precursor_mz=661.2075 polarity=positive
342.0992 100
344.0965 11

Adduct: [2M+Na]+
Formula: C16H18ClN3O2
Instrument: Bruker timsTOF Pro 2
Collision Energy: stepped 20/40/60 eV
Ccs: 230.7
